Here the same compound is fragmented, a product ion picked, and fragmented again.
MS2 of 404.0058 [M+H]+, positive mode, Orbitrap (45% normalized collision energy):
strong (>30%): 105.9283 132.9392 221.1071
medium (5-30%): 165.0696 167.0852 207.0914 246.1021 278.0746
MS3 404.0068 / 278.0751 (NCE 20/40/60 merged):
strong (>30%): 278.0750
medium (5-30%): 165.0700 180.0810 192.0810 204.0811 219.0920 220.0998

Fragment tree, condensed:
C17H15BrN3O2S+, minus CH3BrO2 gives C16H12N3S+
Q: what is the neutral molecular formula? C17H14BrN3O2S
SMILES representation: O=C(O)CSc1nnc(Br)n1-c1ccc(C2CC2)c2ccccc12
Name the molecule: Lesinurad
